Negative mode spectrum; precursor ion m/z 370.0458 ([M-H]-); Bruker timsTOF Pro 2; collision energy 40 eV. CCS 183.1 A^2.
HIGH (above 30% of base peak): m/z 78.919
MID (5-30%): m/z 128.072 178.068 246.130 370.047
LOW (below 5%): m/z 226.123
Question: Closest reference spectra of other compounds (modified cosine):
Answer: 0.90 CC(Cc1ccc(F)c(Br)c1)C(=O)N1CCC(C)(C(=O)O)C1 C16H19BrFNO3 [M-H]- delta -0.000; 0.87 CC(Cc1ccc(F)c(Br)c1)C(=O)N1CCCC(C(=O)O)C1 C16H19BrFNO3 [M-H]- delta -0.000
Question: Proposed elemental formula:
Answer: C16H19BrFNO3
Question: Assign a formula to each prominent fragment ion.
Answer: 246.130 C15H17FNO-; 226.123 C15H16NO-; 178.068 C10H9FNO-; 128.072 C6H10NO2-; 78.919 Br-
Question: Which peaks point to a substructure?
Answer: 78.919 = bromide
Question: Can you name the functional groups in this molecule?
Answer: carboxylic acid; amide; benzene ring; piperidine; aryl fluoride; aryl bromide
Question: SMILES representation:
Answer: c1(Br)cc(CC(C)C(=O)N2CCC(C(=O)O)CC2)ccc1F
